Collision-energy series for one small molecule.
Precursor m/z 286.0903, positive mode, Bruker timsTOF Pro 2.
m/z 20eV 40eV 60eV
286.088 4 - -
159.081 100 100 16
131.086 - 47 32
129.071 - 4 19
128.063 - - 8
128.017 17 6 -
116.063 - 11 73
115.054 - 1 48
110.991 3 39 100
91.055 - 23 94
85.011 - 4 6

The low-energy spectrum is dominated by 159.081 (C11H11O+), the high-energy spectrum by 110.991 (C5H3OS+).
1. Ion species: [M+H-H2O]+
2. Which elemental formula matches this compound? C16H17NO3S
3. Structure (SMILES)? c1ccsc1C(=O)NCC(Cc1cccc(C)c1)C(=O)O
